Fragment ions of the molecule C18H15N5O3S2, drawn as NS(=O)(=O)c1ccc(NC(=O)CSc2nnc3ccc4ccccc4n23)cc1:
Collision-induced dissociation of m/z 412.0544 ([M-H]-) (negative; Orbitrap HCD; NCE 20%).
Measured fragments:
# Peak m/z|RelativeIntensity
183.0667|3
187.9838|19
197.0018|11
200.0279|55
201.9993|4
227.9785|17
242.9894|5
338.0708|88
412.0538|100
